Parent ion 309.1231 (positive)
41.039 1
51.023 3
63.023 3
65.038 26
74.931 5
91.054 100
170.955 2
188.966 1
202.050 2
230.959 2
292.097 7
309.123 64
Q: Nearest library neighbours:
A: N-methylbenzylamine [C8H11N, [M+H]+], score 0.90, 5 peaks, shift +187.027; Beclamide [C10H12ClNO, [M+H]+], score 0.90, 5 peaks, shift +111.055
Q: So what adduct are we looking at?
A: [M+H]+
Q: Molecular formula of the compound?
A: C18H16N2O3
Q: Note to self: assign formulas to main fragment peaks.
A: 292.097 C18H14NO3+, 91.054 C7H7+
Q: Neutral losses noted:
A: H3N (ammonia) to 292.097
Q: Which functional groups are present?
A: amide, methoxy, benzene ring
Q: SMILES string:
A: COc1ccc2oc(=NCc3ccccc3)c(C(N)=O)cc2c1
Q: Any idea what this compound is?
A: 2-(benzylimino)-6-methoxy-2H-chromene-3-carboxamide
Q: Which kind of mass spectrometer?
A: Orbitrap ID-X, MSn scans merged into one pseudo-MS2
Q: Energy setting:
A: NCE 20/40/45/60 merged
